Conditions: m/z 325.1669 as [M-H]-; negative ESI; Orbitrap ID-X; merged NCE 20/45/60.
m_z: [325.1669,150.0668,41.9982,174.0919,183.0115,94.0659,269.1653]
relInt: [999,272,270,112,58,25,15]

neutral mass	326.1743
candidate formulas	C14H27FO7 (+0.3 ppm), C18H22N4O2 (-0.3 ppm), C9H24FN8O2P (-0.6 ppm), C12H28Cl2N6 (-3.3 ppm), C17H26O6 (+3.8 ppm); 17 CHNOPSFCl formulas within 5 ppm
formula	C18H22N4O2
precursor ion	C18H21N4O2-
diagnostic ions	41.9982 = cyanate
smiles	O=C(c1ccc2c(c1)CCCC2)N1CCCCC1c1nc(=O)[nH][nH]1
